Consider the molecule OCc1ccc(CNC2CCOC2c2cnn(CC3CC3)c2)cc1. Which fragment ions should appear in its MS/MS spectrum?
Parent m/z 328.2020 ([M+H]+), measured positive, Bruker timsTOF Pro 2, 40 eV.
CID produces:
176.119 ... 6; 135.093 ... 6; 121.066 ... 99; 103.055 ... 6; 93.071 ... 100; 91.055 ... 62; 79.055 ... 6; 77.040 ... 46
CCS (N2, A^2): 190.8
